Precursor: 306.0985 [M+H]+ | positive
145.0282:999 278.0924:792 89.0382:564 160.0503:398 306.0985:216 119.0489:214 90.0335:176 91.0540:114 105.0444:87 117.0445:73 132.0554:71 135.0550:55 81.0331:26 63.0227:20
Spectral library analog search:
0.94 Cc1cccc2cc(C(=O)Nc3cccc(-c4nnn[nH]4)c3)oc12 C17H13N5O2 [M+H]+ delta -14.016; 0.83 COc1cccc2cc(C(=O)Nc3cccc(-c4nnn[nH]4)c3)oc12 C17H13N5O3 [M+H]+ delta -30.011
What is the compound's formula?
C16H11N5O2
Can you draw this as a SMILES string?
O=C(Nc1cccc(-c2nn[nH]n2)c1)c1cc2ccccc2o1
MS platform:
Orbitrap ID-X
Which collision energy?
stepped or merged NCE 15/20/30/60
